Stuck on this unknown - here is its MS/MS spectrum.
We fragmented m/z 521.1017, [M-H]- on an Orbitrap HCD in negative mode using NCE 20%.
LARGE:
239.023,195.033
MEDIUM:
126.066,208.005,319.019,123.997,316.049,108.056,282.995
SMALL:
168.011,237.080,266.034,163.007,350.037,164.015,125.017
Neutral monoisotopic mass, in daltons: 522.1104
What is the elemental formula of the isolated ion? C19H21N8O6S2-
What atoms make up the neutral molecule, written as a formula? C19H22N8O6S2
Anyone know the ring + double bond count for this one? 13
Best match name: cefoselisum
Connectivity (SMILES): CON=C(C(=O)NC1C(=O)N2C(C(=O)O)=C(Cn3ccc(=N)n3CCO)CSC12)c1csc(N)n1
